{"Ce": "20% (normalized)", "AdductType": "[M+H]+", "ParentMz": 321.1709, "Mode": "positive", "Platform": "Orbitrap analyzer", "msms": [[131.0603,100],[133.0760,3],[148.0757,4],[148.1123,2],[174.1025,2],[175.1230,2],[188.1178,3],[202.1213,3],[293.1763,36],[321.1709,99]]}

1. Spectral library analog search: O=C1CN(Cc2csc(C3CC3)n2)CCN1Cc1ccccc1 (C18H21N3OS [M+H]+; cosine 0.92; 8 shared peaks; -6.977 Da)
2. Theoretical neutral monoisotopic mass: 320.1637
3. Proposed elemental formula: C19H20N4O
4. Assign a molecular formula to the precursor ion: C19H21N4O+
5. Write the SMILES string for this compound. O=C1CN(Cc2cn3ccccc3n2)CCN1Cc1ccccc1
